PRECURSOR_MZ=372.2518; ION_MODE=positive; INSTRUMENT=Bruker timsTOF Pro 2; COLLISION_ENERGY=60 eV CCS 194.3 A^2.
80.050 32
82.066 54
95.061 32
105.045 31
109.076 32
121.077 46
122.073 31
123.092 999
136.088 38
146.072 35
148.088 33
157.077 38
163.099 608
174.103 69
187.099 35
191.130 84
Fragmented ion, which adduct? [M+H]+
Molecular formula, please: C19H29N7O
Q: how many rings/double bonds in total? 9
Tentative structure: CNC(=O)c1nc(C)c(C)c(N2CCC(NC(C)c3cc(C)n(C)n3)C2)n1
